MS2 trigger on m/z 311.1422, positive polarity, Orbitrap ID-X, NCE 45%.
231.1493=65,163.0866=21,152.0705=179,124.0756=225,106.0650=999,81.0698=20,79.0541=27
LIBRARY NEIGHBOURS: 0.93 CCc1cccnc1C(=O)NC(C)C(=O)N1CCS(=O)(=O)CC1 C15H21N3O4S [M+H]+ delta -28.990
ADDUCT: [M+H]+
CANDIDATE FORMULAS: C15H22N2O3S (-0.6 ppm), C14H24ClFO4 (+0.7 ppm), C13H24FO5P (+1.2 ppm), C16H15FN6 (+2.3 ppm), C8H22N8OS2 (-2.8 ppm); 18 CHNOPSFCl formulas within 5 ppm
FORMULA: C15H22N2O3S
SMILES: c1(C(=O)N2CCCC(S(C)(=O)=O)CC2)ncccc1CC
